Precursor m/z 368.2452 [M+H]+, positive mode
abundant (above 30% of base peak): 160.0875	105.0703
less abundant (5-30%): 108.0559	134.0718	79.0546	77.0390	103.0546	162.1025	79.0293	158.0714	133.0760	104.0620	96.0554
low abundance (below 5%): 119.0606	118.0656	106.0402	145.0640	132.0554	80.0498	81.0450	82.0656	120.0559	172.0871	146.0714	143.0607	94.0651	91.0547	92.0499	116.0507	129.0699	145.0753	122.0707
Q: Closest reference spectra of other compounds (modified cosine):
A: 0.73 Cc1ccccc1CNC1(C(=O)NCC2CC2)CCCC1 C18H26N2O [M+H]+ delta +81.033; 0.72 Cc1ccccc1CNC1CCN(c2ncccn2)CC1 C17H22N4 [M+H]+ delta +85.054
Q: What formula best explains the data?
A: C21H29N5O
Q: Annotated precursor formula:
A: C21H30N5O+
Q: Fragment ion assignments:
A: 160.0875 C9H10N3+; 108.0559 C5H6N3+; 105.0703 C8H9+
Q: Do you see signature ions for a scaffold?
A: 77.0390 = phenyl
Q: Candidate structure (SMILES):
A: CCN(C)Cc1cccc(CNC(=O)C2CCN(c3ncccn3)CC2)c1
Q: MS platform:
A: Bruker timsTOF Pro 2
Q: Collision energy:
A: 60 eV
Q: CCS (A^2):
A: 184.8
